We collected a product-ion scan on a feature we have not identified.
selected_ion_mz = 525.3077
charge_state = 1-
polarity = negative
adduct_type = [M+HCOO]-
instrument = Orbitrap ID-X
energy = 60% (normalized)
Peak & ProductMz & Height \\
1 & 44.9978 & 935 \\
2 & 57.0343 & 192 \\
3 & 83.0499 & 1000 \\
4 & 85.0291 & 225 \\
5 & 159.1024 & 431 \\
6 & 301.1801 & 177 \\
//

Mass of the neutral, [M+HCOO]- basis: 525.3077 - 44.9982 = 480.3095 Da
Candidate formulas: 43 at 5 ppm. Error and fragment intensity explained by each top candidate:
C28H48O2S2 -0.2 ppm, 100%
C20H44N6O5S +0.2 ppm, 100%
C28H40N4O3 -1.1 ppm, 100%
C27H44O7 +1.7 ppm, 100%
C24H36N10O +4.5 ppm, 100%
Result: C27H44O7 (+1.7 ppm, RDBE 6). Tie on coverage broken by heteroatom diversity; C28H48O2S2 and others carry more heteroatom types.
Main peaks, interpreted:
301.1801 C19H25O3-, loss of C9H20O6
159.1024 C8H15O3-, loss of C20H30O6
85.0291 C4H5O2-, loss of C24H40O7
83.0499 C5H7O-, loss of C23H38O8
57.0343 C3H5O-, loss of C25H40O8
What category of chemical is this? Lipids and lipid-like molecules > Steroids and steroid derivatives > Bile acids, alcohols and derivatives
Natural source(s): Rhaponticum carthamoides, Ajuga reptans, Rhaponticum integrifolium, Spinacia oleracea and others
Identification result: 20-HYDROXYECDYSONE (C27H44O7) with SMILES CC(C)(O)CCC(O)C(C)(O)C1CCC2(O)C3=CC(=O)C4CC(O)C(O)CC4(C)C3CCC12C.
